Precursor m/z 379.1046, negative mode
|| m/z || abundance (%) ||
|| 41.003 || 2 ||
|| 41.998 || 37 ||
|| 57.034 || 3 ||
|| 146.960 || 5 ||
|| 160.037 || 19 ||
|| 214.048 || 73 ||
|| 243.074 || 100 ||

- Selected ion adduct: [M+Cl]-
- Neutral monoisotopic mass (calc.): 344.1348
- Which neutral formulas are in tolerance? C11H25FN4O3S2 (0.0 ppm), C16H19F3N2O3 (+1.2 ppm), C12H26FN2O4PS (+5.0 ppm); 36 CHNOPSFCl formulas within 5 ppm
- Formula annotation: C16H19F3N2O3
- Assign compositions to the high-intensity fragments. 57.034 C3H5O-; 41.998 CNO-
- Which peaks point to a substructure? 41.998 = cyanate
- 2D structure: CC(C)(C)OC(=O)N1CC(C(=O)Nc2cccc(C(F)(F)F)c2)C1
- Instrument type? Orbitrap ID-X
- Collision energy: 60% (normalized)
